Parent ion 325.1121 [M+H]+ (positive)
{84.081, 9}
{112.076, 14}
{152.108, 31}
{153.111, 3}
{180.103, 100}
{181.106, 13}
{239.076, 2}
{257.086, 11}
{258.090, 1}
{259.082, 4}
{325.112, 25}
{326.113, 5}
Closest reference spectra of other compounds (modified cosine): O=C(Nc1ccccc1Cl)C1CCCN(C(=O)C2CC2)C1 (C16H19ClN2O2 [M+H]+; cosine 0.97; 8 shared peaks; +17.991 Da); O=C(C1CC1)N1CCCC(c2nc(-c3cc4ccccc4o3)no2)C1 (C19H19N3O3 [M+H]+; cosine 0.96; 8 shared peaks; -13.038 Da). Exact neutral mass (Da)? 324.1041. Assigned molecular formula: C16H18ClFN2O2. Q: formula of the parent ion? C16H19ClFN2O2+. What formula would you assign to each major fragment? 257.086 C12H15ClFN2O+, 180.103 C10H14NO2+, 112.076 C6H10NO+, 84.081 C5H10N+. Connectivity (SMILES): O=C(Nc1ccc(Cl)c(F)c1)C1CCCN(C(=O)C2CC2)C1. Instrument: Bruker timsTOF Pro 2. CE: 20 eV. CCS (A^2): 176.8.
